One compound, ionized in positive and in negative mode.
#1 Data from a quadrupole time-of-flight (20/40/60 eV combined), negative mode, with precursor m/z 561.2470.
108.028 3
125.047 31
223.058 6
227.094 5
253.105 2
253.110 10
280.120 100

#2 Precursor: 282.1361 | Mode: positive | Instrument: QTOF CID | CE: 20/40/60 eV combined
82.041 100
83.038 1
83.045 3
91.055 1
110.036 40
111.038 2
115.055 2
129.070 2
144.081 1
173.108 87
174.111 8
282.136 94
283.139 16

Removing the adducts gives 281.1271 from 561.2470 as [2M-H]-, 281.1288 from 282.1361 as [M+H]+.
{"formula": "C15H15N5O", "fragments": "from the [M+H]+ precursor, 173.108 C11H13N2+, 110.036 C4H4N3O+, 82.041 C3H4N3+", "smiles": "N#CC1CN(C(=O)Cc2nc[nH]n2)CC1c1ccccc1", "name": "(3S,4R)-4-phenyl-1-[2-(1H-1,2,4-triazol-3-yl)acetyl]pyrrolidine-3-carbonitrile"}
